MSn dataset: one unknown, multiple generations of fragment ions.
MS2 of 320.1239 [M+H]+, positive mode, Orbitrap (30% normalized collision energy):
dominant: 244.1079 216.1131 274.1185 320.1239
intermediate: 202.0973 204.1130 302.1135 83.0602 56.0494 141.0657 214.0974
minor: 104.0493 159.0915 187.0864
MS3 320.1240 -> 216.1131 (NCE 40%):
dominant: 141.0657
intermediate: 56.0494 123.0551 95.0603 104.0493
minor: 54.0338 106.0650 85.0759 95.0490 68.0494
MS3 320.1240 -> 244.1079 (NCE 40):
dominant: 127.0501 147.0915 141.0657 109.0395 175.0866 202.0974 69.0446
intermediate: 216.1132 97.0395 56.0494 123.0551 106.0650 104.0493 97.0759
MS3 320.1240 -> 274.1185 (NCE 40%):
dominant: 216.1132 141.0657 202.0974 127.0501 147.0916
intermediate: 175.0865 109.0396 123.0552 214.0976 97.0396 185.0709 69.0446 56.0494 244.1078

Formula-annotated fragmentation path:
C15H18N3O5+ -(C3H4O4)-> C12H14N3O+
C15H18N3O5+ -(C2H4O3)-> C13H14N3O2+
C15H18N3O5+ -(CH2O2)-> C14H16N3O3+
{"formula": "C15H17N3O5", "smiles": "Cc1c(NC(=O)COCC(=O)O)c(=O)n(-c2ccccc2)n1C"}
